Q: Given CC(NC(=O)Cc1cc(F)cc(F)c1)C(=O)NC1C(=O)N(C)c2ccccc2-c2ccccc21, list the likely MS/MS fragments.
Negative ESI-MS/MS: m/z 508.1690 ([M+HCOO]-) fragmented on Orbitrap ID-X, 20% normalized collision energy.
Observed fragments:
strong (>30%): 224.0526 [C11H8F2NO2-] 237.1031 [C15H13N2O-] 255.0946 [C12H13F2N2O2-] 308.1397 [C18H18N3O2-] 462.1626 [C26H22F2N3O3-]
medium (5-30%): 127.0366 [C7H5F2-] 127.0513 [C5H7N2O2-] 153.0157 [C8H3F2O-] 234.0922 [C16H12NO-] 334.1127 405.1410
weak (<5%): 44.9979 170.0423 [C8H6F2NO-] 180.0630 [C10H8F2N-] 277.0981 [C17H13N2O2-] 281.0736
